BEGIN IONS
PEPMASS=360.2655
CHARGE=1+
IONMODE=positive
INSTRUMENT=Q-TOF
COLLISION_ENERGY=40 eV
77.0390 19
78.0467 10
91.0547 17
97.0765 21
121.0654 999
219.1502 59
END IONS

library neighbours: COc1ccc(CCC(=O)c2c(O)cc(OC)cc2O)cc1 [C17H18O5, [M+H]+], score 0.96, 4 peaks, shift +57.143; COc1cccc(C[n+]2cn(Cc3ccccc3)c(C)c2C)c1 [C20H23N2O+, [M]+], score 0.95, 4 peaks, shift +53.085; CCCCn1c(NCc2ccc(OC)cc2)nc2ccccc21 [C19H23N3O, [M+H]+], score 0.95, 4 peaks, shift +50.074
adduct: [M+H]+
candidate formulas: C18H34FN3O3 (-0.5 ppm), C20H38ClNO2 (-2.5 ppm), C21H33N3O2 (+2.6 ppm), C11H31F2N9O2 (+3.7 ppm), C19H32F3N3 (+9.4 ppm); 14 CHNOPSFCl formulas within 10 ppm
formula: C21H33N3O2
fragments: 219.1502 C13H19N2O+, 121.0654 C8H9O+
smiles: COc1ccc(CN2CCN(CCC(=O)NC3CCCCC3)CC2)cc1
name: N-cyclohexyl-3-{4-[(4-methoxyphenyl)methyl]piperazin-1-yl}propanamide
